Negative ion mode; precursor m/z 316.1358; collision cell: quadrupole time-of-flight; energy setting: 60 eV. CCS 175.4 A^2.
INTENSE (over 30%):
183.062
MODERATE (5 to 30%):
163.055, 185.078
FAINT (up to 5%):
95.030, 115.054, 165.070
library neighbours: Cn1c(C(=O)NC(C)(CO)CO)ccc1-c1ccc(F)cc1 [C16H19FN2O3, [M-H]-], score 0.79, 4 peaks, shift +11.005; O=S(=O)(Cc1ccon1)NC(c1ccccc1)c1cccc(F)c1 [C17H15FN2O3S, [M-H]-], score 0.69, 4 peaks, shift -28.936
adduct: [M-H]-
candidate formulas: C18H20FNO3 (+1.1 ppm), C11H17F2N7O2 (+6.0 ppm), C11H25F2N3OS2 (+7.5 ppm); 38 CHNOPSFCl formulas within 10 ppm
formula: C18H20FNO3
precursor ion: C18H19FNO3-
groups: amide; alcohol; benzene ring; aryl fluoride
smiles: CC(C)(O)C(O)C(=O)NC(c1ccccc1)c1ccc(F)cc1
